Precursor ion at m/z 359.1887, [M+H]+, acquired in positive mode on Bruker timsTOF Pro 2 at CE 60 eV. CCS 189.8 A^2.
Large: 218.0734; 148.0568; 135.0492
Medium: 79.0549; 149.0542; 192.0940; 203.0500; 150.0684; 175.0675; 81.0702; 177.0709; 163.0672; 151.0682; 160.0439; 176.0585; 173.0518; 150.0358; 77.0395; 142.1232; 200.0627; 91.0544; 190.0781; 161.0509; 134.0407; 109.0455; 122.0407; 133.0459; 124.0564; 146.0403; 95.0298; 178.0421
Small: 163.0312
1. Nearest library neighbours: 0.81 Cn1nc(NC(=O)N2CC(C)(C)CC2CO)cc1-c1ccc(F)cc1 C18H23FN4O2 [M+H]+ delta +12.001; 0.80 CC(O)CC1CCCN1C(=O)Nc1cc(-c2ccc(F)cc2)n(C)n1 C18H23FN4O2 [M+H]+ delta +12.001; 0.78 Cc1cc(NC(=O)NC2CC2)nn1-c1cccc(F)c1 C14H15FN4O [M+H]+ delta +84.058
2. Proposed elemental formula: C19H23FN4O2
3. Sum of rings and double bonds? 10
4. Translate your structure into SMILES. Cn1nc(NC(=O)N2CC3(CCC3)CC2CO)cc1-c1ccc(F)cc1
